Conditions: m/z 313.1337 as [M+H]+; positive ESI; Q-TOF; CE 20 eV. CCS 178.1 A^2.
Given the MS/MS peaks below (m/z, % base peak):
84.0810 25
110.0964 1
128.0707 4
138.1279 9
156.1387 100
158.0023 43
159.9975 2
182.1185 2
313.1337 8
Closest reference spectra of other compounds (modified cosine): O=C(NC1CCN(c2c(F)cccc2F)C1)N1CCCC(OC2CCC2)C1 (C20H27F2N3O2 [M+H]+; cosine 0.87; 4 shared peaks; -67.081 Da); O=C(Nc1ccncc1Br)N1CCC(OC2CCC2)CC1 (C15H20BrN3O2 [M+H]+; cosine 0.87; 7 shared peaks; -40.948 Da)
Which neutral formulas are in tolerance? C13H17F5N2O (+1.0 ppm), C13H20N4O3S (+2.6 ppm), C10H18F2N4O5 (+6.1 ppm), C13H17FN4O4 (+9.7 ppm); 40 CHNOPSFCl formulas within 10 ppm
Give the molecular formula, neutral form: C13H20N4O3S
Any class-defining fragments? 84.0810 = tetrahydropyridinium (piperidine type)
State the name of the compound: 4-cyclobutoxy-N-(5-methoxy-1,3,4-thiadiazol-2-yl)piperidine-1-carboxamide
Compound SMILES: COc1nnc(NC(=O)N2CCC(OC3CCC3)CC2)s1
